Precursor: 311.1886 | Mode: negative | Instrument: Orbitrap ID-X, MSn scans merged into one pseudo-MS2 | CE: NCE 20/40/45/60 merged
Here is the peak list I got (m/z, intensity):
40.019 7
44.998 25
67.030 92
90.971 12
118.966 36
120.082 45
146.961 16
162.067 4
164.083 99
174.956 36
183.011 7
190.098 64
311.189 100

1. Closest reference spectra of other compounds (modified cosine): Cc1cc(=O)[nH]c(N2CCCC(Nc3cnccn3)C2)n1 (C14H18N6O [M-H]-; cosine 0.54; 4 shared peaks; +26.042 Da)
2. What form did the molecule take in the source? [M-H]-
3. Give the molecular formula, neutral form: C18H24N4O
4. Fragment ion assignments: 190.098 C10H12N3O-, 164.083 C8H10N3O-, 120.082 C8H10N-
5. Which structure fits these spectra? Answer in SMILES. Cc1ccc(C)c(N2CCN(c3nc(=O)c(C)c(C)[nH]3)CC2)c1
